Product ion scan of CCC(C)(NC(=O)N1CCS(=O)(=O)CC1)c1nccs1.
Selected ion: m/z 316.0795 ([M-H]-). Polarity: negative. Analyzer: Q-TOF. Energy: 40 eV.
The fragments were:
63.963 82
64.970 12
78.986 18
83.993 9
134.029 100
138.038 7
198.069 2
198.072 4
198.074 4
Collision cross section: 167.5
